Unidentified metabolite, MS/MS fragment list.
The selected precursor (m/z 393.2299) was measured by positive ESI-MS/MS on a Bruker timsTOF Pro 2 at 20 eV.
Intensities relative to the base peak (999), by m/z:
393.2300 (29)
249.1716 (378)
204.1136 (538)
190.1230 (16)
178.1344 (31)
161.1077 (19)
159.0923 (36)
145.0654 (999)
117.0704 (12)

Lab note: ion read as [M+H]+, so M = 393.2299 - 1.0073 = 392.2226 Da.
formula_candidates=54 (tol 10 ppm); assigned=C23H28N4O2; error=+3.6 ppm; rdbe=12
MS2 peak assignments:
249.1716 C13H21N4O+, loss of C10H8O
204.1136 C11H14N3O+, loss of C12H15NO
178.1344 C10H16N3+, loss of C13H13NO2
159.0923 C10H11N2+, loss of C13H18N2O2
145.0654 C10H9O+, loss of C13H20N4O
Substructures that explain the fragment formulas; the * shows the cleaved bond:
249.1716 *N(CC)C(=O)NC1CCN(c2ccccn2)CC1
204.1136 *C(=O)NC1CCN(c2ccccn2)CC1
178.1344 *NC1CCN(c2ccccn2)CC1
159.0923 *C1CCN(c2ccccn2)CC1
Structure: CCN(C(=O)NC1CCN(c2ccccn2)CC1)C(C)c1cc2ccccc2o1 (C23H28N4O2).
